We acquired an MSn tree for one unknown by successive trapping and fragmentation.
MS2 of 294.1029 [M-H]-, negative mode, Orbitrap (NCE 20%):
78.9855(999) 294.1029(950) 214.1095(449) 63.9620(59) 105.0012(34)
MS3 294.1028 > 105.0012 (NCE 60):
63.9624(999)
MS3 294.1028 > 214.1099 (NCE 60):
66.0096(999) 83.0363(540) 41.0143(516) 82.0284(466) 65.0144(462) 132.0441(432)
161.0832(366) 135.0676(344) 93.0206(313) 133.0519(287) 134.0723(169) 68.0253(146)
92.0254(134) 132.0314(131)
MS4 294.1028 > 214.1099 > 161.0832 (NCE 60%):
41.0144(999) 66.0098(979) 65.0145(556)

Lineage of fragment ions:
C12H16N5O2S- -(C9H11N5)-> C3H5O2S-
C12H16N5O2S- -(CH4O2S)-> C11H12N5- -(C3H3N)-> C8H9N4-
Formula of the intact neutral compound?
C12H17N5O2S
SMILES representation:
O=S(C)(=O)C1CN(c2cc(CCC)nc3ncnn23)C1
Molecule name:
3-methanesulfonyl-1-{5-propyl-[1,2,4]triazolo[1,5-a]pyrimidin-7-yl}azetidine
